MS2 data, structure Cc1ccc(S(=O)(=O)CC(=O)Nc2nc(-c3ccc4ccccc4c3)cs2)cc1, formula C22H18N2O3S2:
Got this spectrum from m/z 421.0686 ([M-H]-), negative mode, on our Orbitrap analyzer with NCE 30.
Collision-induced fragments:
63.9618:5[O2S-] 169.0318:100 195.0110:11 225.0479:7 251.0273:2[C14H7N2OS-]
